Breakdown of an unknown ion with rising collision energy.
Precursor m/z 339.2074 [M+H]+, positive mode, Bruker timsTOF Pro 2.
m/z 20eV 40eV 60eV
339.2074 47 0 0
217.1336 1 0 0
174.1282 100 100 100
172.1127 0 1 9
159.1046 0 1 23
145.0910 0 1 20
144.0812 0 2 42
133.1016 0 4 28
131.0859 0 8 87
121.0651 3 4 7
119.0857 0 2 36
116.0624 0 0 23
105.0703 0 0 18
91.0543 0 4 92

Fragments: 174.1282 C12H16N+, 159.1046 C11H13N+, 145.0910 C10H11N+, 144.0812 C10H10N+, 133.1016 C10H13+, 131.0859 C10H11+, 119.0857 C9H11+, 116.0624 C9H8+
Formula: C21H26N2O2
Smiles: COc1ccccc1CNC(=O)C(C)N1CCc2cc(C)ccc2C1
